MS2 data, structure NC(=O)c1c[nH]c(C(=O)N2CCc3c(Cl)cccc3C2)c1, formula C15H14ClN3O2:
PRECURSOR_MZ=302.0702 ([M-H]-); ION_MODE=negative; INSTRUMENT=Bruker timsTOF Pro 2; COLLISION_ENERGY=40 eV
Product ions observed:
over 30% | 108.0330 109.0404 [C5H5N2O-] 302.0706 [C15H13ClN3O2-]
5 to 30% | 66.0345 [C4H4N-] 91.0301 [C5H3N2-] 130.0655 [C9H8N-] 136.0284 149.0175 [C9H6Cl-] 152.0475 164.0273 [C9H7ClN-] 164.0472 [C7H6N3O2-] 232.0542 259.0652 [C14H12ClN2O-] 275.0583 [C14H12ClN2O2-] 284.0609 [C15H11ClN3O-]
up to 5% | 134.0351 [C6H4N3O-] 135.0198 [C6H3N2O2-] 223.0851 241.0531 [C14H10ClN2-] 285.0452 [C15H10ClN2O2-]
CCS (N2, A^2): 174.0
